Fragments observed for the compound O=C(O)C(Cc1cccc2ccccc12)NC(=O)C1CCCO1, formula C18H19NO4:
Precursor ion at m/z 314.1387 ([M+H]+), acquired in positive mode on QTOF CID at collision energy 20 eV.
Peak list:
(153.070 100) = C12H9+,(116.071 97) = C5H10NO2+,(216.103 92) = C13H14NO2+,(71.049 48) = C4H7O+
(170.097 43) = C12H12N+,(199.076 24) = C13H11O2+,(314.139 19) = C18H20NO4+,(268.134 18) = C17H18NO2+
(198.092 15) = C13H12NO+,(296.127 6) = C18H18NO3+,(181.065 5) = C13H9O+,(88.075 2) = C4H10NO+
(157.065 2)
Collision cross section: 166.8
